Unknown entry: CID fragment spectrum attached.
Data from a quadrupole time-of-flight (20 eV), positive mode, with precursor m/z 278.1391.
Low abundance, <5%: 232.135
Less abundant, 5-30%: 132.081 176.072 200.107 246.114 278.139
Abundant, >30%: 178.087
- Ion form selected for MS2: [M+H]+
- MolecularFormula: C15H19NO4
- Compound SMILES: COC(C)CC(=O)N1Cc2ccccc2CC1C(=O)O
